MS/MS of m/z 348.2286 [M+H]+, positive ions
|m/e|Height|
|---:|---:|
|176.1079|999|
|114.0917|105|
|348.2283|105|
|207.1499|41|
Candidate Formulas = C19H29N3O3 (+1.2 ppm), C14H29F4N3O2 (+5.0 ppm), C17H26FN7 (-5.9 ppm), C19H29F4N (-6.6 ppm), C15H25N9O (+9.0 ppm); 19 CHNOPSFCl formulas within 10 ppm
Formula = C19H29N3O3
Fragments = 207.1499 C12H19N2O+; 176.1079 C11H14NO+; 114.0917 C6H12NO+
Smiles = COCC1(C(=O)N(C)Cc2ccccc2N2CCOCC2)CCCN1
Name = 2-(methoxymethyl)-N-methyl-N-{[2-(morpholin-4-yl)phenyl]methyl}pyrrolidine-2-carboxamide
Instrument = Bruker timsTOF Pro 2
Collision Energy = 20 eV
Ccs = 180.7
